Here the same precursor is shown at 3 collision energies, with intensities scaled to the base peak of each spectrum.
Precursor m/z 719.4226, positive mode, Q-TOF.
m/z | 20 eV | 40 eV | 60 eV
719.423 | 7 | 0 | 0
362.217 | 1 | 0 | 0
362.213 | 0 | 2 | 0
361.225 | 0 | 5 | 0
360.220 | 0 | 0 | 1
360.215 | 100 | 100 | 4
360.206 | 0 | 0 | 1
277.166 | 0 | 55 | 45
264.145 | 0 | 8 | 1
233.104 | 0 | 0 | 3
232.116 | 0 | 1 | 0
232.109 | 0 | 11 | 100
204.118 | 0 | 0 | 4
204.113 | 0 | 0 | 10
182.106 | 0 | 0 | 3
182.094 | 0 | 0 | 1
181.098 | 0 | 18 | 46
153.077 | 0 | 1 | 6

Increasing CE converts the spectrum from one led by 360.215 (C17H26N7O2+) to one led by 232.109 (C12H14N3O2+).
ADDUCT: [2M+H]+
FORMULA: C17H25N7O2
SMILES: CCN1C(=O)CC(C(=O)NCCn2cnnc2C)C1c1cnn(C)c1C
